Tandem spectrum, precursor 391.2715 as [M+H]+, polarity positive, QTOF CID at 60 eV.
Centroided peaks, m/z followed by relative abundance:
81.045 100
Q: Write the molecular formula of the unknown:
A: C21H34N4O3
Q: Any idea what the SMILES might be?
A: CC(C)(C)n1cc(CN2CCN(C(=O)CC3CCC(C(=O)O)CC3)CC2)cn1
